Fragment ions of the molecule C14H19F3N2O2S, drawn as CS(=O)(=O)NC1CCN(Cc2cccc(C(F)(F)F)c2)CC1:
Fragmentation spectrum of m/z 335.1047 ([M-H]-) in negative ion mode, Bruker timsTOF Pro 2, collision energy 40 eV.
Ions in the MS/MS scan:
s (above 30% of base peak): m/z 93.9968 [CH4NO2S-] 335.1047 [C14H18F3N2O2S-]
m (5-30%): m/z 120.0120 [C3H6NO2S-] 145.0255
w (below 5%): m/z 63.9620 [O2S-] 78.9861 [CH3O2S-] 120.0188 134.0273 [C4H8NO2S-] 160.0582 198.0547 [C10H7F3N-]
CCS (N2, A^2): 182.7
